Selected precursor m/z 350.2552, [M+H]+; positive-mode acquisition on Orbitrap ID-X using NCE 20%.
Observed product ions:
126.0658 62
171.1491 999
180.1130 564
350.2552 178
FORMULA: C18H31N5O2
FRAGMENTS: 180.1130 C9H14N3O+, 171.1491 C9H19N2O+, 126.0658 C5H8N3O+
SMILES: CCC(C)n1nc(NC(=O)N2CCCN(C(=O)C(C)C)CC2)cc1C
NAME: N-[1-(butan-2-yl)-5-methyl-1H-pyrazol-3-yl]-4-(2-methylpropanoyl)-1,4-diazepane-1-carboxamide
